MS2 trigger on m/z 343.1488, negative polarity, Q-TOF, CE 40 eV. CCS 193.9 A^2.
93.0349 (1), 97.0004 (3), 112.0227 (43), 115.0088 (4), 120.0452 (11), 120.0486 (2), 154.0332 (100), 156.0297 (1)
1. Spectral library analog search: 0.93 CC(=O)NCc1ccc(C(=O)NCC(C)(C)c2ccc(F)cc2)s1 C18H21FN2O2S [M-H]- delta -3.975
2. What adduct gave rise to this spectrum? [M-H]-
3. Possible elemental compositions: C19H24N2O2S (+0.7 ppm), C19H21FN2O3 (+7.1 ppm), C16H25ClF4O (+8.9 ppm); 63 CHNOPSFCl formulas within 10 ppm
4. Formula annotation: C19H24N2O2S
5. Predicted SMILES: CC(=O)NCc1ccc(C(=O)NC(C)C(C)(C)c2ccccc2)s1
